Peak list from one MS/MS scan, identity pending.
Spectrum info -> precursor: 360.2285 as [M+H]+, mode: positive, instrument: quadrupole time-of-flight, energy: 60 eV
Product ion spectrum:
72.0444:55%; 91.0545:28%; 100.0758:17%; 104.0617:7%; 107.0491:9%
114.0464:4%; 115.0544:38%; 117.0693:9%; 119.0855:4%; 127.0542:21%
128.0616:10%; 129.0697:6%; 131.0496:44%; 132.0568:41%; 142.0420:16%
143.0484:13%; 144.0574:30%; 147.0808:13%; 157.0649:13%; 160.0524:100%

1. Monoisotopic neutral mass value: 359.2209
2. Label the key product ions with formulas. 144.0574 C8H6N3+, 131.0496 C9H7O+, 115.0544 C9H7+, 91.0545 C7H7+, 72.0444 C3H6NO+
3. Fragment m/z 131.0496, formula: C9H7O+
4. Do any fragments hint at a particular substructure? 91.0545 = benzyl/tropylium
5. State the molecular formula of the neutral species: C20H29N3O3
6. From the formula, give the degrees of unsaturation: 8
7. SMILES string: CCN(CC)C(=O)N1CCN(C(=O)C2CC2c2cccc(OC)c2)CC1
